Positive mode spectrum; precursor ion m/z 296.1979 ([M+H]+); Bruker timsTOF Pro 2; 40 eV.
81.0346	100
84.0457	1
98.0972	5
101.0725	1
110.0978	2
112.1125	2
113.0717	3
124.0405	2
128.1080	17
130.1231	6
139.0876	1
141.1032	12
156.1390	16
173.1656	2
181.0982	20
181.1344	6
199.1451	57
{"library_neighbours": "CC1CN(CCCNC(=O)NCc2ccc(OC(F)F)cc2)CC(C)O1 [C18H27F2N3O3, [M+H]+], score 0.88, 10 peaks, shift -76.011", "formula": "C15H25N3O3", "smiles": "CC1CN(CCCNC(=O)NCc2ccco2)CC(C)O1"}
